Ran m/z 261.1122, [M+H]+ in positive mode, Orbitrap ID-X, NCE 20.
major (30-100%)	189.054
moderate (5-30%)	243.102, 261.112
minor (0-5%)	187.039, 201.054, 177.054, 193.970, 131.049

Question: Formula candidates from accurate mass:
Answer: C15H16O4 (+0.2 ppm), C7H18ClFN4O3 (-0.9 ppm), C10H17ClN4O2 (+3.5 ppm), C8H13F5N4 (-4.3 ppm); 11 CHNOPSFCl formulas within 5 ppm
Question: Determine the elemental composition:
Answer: C15H16O4
Question: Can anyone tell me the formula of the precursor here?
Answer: C15H17O4+
Question: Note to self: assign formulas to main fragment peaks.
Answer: 243.102 C15H15O3+, 189.054 C11H9O3+
Question: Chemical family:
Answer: Coumarins and derivatives
Question: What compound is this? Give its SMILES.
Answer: CC(C)C(=O)Cc1c(OC)ccc2ccc(=O)oc12
Question: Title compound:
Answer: Isomeranzin
